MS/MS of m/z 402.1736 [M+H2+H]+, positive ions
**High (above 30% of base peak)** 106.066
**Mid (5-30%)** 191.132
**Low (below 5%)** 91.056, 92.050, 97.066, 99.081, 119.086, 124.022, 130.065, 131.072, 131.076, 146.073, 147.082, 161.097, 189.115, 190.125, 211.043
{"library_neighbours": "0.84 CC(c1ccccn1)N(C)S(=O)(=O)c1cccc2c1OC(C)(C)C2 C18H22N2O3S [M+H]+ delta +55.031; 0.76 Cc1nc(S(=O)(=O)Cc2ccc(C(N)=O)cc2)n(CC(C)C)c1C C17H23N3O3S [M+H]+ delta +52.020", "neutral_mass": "399.1504", "candidate_formulas": "C22H25NO4S (+0.6 ppm), C17H26ClN5O2S (+2.8 ppm), C16H28Cl2F5N (-3.1 ppm), C13H25N3O11 (+4.4 ppm), C13H22N9O4P (-6.4 ppm); 114 CHNOPSFCl formulas within 10 ppm", "formula": "C22H25NO4S", "precursor_ion": "C22H28NO4S+", "fragments": "106.066 C7H8N+; 99.081 C6H11O+; 97.066 C6H9O+", "groups": "aniline nitrogen, sulfonamide, benzene ring", "smiles": "CC1(C)Cc2cccc(S(=O)(=O)N3CC4(CCOCC4)c4ccccc43)c2O1", "instrument": "Bruker timsTOF Pro 2", "collision_energy": "40 eV", "ccs": "186.7"}
